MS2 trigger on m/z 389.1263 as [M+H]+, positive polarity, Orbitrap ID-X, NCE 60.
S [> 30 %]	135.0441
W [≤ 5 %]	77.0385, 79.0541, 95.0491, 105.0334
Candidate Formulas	C20H21ClN2O4 (+0.1 ppm), C11H23ClFN6O4P (-0.2 ppm), C13H18ClF5N6 (-2.9 ppm); 71 CHNOPSFCl formulas within 5 ppm
Formula	C20H21ClN2O4
Diagnostic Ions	135.0441 = methylenedioxybenzyl or methoxybenzoyl
Class	Benzodioxoles
Smiles	O=C(COc1ccc(Cl)cc1)N1CCN(Cc2ccc3c(c2)OCO3)CC1
Name	fipexide
